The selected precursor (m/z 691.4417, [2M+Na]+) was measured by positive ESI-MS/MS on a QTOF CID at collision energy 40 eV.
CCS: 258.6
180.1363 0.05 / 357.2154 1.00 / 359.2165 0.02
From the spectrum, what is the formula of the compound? C19H30N2O3. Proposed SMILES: COc1ccccc1CCNC(=O)N(C)CC1(O)CCCCCC1.
